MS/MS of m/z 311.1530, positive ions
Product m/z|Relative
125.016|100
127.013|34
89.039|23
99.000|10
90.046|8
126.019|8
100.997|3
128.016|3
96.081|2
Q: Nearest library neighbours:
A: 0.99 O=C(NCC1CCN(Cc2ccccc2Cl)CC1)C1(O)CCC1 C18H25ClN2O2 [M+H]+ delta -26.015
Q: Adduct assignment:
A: [M+H]+
Q: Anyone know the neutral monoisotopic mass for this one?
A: 310.1448
Q: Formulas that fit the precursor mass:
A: C13H26O6S (+2.3 ppm), C16H23ClN2O2 (+3.0 ppm), C14H19F5N2 (-3.6 ppm), C9H17F3N8O (-6.5 ppm); 30 CHNOPSFCl formulas within 10 ppm
Q: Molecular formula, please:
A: C16H23ClN2O2
Q: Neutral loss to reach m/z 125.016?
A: C9H18N2O2
Q: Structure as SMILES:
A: COCC(=O)NCC1CCN(Cc2ccccc2Cl)CC1
Q: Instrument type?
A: Bruker timsTOF Pro 2
Q: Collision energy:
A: 60 eV
Q: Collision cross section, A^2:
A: 171.0
